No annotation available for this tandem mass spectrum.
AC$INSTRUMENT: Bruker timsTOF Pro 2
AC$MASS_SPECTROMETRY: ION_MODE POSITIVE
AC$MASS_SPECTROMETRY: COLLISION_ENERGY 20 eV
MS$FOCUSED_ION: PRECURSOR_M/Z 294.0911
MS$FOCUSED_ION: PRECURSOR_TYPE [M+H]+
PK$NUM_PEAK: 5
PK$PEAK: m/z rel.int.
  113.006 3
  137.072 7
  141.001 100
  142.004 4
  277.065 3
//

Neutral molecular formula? C13H15N3O3S
Structure, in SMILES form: n1[nH]c(C(=O)NCc2ccc(C(=O)O)s2)cc1CCC
Can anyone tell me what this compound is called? 5-{[(3-propyl-1H-pyrazol-5-yl)formamido]methyl}thiophene-2-carboxylic acid
